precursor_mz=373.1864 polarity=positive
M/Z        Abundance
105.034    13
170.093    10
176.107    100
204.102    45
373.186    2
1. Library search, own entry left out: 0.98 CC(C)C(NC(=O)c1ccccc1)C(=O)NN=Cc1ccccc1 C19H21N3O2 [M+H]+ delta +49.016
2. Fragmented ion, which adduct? [M+H]+
3. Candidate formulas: C11H28N6O6S (+0.1 ppm), C19H24N4O4 (-1.7 ppm), C14H24F4N4O3 (+1.8 ppm); 36 CHNOPSFCl formulas within 5 ppm
4. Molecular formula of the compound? C19H24N4O4
5. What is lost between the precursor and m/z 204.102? C7H11N3O2
6. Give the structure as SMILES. CC(C)C(NC(=O)c1ccccc1)C(=O)NCc1cc(=O)n(C)c(=O)n1C
7. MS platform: Orbitrap ID-X
8. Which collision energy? NCE 20%
